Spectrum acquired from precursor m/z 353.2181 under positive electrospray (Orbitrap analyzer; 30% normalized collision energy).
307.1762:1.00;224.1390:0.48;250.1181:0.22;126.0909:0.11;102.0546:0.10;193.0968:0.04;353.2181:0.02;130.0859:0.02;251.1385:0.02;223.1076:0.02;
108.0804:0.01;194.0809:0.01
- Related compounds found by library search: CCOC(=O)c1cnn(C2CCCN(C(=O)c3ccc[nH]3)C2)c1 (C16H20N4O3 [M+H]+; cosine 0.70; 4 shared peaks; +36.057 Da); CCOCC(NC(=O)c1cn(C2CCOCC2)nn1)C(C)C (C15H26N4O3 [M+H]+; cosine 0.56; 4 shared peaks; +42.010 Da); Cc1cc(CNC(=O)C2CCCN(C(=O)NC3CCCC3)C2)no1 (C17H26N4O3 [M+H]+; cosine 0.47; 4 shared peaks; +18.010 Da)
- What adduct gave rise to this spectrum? [M+H]+
- Elemental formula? C17H28N4O4
- What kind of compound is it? Pyrrolidines
- Enter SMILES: CCOCCCNC(=O)N1CC(c2nc(C)no2)C2(CCOCC2)C1
